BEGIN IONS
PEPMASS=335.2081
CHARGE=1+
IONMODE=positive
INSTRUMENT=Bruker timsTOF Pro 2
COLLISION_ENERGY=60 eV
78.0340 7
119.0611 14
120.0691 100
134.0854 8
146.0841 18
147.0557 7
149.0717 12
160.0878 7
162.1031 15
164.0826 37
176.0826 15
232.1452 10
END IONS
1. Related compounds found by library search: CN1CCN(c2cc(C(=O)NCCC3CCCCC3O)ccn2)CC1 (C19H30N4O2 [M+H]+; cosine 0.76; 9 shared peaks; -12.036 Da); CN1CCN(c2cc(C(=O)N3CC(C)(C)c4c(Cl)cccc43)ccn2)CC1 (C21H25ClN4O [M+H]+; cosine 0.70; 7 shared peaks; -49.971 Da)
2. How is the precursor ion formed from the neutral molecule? [M+H]+
3. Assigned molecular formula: C17H26N4O3
4. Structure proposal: CC(C)CC(NC(=O)c1ccnc(N2CCN(C)CC2)c1)C(=O)O
5. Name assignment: (2R)-4-methyl-2-{[2-(4-methylpiperazin-1-yl)pyridin-4-yl]formamido}pentanoic acid
